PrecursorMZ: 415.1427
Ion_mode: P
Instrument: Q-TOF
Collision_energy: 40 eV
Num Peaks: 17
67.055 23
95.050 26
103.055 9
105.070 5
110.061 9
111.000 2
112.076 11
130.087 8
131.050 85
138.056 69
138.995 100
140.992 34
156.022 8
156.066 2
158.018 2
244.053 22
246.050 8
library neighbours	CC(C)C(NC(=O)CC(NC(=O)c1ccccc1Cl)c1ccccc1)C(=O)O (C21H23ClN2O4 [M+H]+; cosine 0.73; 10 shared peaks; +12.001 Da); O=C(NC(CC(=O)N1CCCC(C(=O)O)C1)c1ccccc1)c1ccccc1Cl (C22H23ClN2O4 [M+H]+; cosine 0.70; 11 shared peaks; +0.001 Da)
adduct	[M+H]+
neutral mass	414.1346
candidate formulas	C22H23ClN2O4 (+1.9 ppm), C14H24ClF5N2O4 (+2.3 ppm), C11H21F3N10S2 (+2.4 ppm), C26H17F3N2 (+2.5 ppm), C18H24F5O3P (-7.0 ppm); 190 CHNOPSFCl formulas within 10 ppm
formula	C22H23ClN2O4
fragments	138.995 C7H4ClO+, 138.056 C7H8NO2+, 131.050 C9H7O+
groups	carboxylic acid, amide, benzene ring, aryl chloride
smiles	O=C(CC(NC(=O)c1ccccc1Cl)c1ccccc1)NC1CCC(C(=O)O)C1
